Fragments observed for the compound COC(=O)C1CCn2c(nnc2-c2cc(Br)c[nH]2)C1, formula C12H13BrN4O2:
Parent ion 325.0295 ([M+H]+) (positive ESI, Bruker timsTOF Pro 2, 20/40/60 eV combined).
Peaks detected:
peak_list = [(325.030,100,"C12H14BrN4O2+"),(187.098,95,"C10H11N4+"),(185.082,22,"C10H9N4+"),(246.112,16,"C12H14N4O2+"),(186.090,13),(93.045,8,"C5H5N2+"),(95.061,6),(245.104,4,"C12H13N4O2+"),(92.038,3,"C5H4N2+"),(147.067,3,"C7H7N4+"),(265.009,3,"C10H10BrN4+"),(214.085,2,"C11H10N4O+"),(78.034,2),(155.082,2)]
